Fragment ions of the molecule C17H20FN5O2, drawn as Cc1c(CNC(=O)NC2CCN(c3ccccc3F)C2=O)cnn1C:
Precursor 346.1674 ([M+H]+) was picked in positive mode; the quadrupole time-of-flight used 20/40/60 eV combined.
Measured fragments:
mz,intensity,formula
97.0766,6,C5H9N2+
109.0764,100,C6H9N2+
122.0404,3,C7H5FN+
124.0565,15,C7H7FN+
152.0822,8,C7H10N3O+
178.0672,3,C10H9FNO+
195.0934,9,C10H12FN2O+
221.0725,9,C11H10FN2O2+
CCS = 179.6
